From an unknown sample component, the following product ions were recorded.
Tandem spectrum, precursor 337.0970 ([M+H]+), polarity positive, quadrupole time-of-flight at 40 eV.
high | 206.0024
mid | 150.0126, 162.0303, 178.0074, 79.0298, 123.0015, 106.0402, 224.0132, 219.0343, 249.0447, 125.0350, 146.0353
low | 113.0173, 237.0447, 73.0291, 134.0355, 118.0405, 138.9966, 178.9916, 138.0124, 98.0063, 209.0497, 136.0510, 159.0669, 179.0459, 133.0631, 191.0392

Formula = C14H16N4O4S
Smiles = CCOC(=O)CCN(C)C(=O)c1coc(Sc2ncccn2)n1
